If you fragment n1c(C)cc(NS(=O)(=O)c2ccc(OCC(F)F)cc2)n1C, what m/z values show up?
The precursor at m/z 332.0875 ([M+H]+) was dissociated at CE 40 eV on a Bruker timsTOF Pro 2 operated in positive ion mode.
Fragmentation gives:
83.0606 57 C4H7N2+ / 110.0717 1000 C5H8N3+ / 157.0465 20 C8H7F2O+
